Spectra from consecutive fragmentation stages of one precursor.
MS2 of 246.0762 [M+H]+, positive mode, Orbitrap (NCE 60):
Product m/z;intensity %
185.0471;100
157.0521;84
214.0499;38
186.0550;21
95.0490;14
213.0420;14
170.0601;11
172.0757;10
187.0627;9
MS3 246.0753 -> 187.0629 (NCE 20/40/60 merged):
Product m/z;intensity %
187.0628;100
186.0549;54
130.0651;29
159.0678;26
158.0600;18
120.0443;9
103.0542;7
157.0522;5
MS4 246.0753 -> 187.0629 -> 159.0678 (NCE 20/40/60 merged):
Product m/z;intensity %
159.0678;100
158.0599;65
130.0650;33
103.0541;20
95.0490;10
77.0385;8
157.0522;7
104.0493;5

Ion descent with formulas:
C13H12NO4+ -(C2H3O2)-> C11H9NO2+ -(CO)-> C10H9NO+
formula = C13H11NO4
smiles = COc1ccccc1-n1cc(C(=O)O)ccc1=O
name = 1-(2-methoxyphenyl)-6-oxo-1,6-dihydropyridine-3-carboxylic acid
